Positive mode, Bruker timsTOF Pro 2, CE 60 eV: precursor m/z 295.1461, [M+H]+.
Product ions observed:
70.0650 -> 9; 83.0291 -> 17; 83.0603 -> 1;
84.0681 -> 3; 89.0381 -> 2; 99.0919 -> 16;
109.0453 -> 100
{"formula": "C15H19FN2O3", "smiles": "c1(CC(=O)N2CCN(CCC(=O)O)CC2)ccccc1F"}
